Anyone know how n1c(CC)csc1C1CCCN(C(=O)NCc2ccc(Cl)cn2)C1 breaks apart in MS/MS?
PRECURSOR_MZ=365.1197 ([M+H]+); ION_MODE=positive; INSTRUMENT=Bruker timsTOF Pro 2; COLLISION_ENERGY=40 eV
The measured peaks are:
abundant: 126.011 [C6H5ClN+],168.085 [C9H14NS+],169.017 [C7H6ClN2O+],197.111 [C10H17N2S+],223.090 [C11H15N2OS+]. less abundant: 128.054 [C6H10NS+],140.053 [C7H10NS+],178.069 [C10H12NS+],180.084 [C10H14NS+],206.063 [C11H12NOS+]. low abundance: 70.065 [C4H8N+],154.069 [C8H12NS+].
